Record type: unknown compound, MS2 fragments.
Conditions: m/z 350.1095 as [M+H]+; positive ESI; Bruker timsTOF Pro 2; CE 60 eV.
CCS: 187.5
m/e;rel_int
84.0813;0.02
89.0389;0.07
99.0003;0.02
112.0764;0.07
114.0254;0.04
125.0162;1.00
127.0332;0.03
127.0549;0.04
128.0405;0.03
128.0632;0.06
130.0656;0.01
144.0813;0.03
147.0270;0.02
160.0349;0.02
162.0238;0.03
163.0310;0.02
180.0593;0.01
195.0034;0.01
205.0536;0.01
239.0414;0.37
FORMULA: C17H20ClN3OS
SMILES: Cc1nc(NC(=O)C2CCC(N)C2)sc1Cc1cccc(Cl)c1
